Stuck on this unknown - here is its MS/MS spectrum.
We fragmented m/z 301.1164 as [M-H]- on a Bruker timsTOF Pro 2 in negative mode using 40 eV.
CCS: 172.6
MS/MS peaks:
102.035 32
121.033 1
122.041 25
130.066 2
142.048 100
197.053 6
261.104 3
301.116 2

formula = C17H16F2N2O
smiles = N1Cc2ccccc2CC1C(=O)Nc1cccc(C(F)F)c1
